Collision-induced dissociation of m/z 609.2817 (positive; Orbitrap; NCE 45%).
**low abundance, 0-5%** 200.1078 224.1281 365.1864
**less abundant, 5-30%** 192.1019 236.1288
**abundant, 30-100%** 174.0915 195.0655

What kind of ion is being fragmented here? [M+H]+. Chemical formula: C33H40N2O9. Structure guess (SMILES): COC(=O)C1C2CC3c4[nH]c5cc(OC)ccc5c4CCN3CC2CC(OC(=O)c2cc(OC)c(OC)c(OC)c2)C1OC. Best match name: reserpine. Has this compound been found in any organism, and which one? Rauvolfia serpentina, Rauvolfia verticillata, Alstonia constricta, among others.
